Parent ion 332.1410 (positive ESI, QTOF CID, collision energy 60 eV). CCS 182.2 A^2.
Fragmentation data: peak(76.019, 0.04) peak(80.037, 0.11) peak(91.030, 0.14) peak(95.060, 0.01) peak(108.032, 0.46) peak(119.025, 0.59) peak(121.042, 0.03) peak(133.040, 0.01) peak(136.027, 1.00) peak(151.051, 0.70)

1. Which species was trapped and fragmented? [M+H]+
2. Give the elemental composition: C17H18FN3O3
3. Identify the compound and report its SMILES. COc1ccc(NC(=O)N2CCOC(c3ccc(F)cc3)C2)cn1
